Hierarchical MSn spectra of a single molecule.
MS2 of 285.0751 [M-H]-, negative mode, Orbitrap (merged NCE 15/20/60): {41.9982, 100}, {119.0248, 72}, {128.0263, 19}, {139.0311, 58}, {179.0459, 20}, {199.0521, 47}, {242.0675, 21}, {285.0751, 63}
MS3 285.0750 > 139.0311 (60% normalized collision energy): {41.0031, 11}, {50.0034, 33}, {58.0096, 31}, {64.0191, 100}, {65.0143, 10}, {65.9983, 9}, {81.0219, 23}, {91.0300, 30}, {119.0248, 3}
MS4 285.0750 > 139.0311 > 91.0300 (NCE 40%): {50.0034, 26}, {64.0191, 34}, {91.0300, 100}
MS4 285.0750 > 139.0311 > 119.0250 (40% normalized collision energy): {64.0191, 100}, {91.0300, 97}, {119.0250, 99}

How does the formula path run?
C9H10FN6O4- -(C3H6N4O3)-> C6H4FN2O- -(CHFO)-> C5H3N2-
C9H10FN6O4- -(C3H6N4O3)-> C6H4FN2O- -(FH)-> C6H3N2O-
1. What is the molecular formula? C9H11FN6O4
2. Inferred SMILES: [N-]=[N+]=NC1C(CO)OC(n2cc(F)c(N)nc2=O)C1O
